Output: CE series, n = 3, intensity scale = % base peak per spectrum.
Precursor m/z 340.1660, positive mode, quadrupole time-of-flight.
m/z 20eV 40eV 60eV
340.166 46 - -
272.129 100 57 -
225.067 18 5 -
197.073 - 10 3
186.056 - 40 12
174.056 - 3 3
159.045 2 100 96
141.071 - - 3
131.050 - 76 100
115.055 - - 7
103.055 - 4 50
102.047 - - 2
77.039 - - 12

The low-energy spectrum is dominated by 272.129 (C16H18NO3+), the high-energy spectrum by 131.050 (C9H7O+).
State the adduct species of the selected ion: [M+H]+
What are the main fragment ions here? 272.129 C16H18NO3+, 225.067 C13H9N2O2+, 186.056 C11H8NO2+, 159.045 C10H7O2+, 131.050 C9H7O+, 103.055 C8H7+, 77.039 C6H5+
Anyone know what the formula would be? C19H21N3O3
Which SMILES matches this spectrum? CC1CC(O)CCN1C(=O)c1oc2ccccc2c1Cn1cccn1
Identify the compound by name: (2S,4S)-2-methyl-1-{3-[(1H-pyrazol-1-yl)methyl]-1-benzofuran-2-carbonyl}piperidin-4-ol
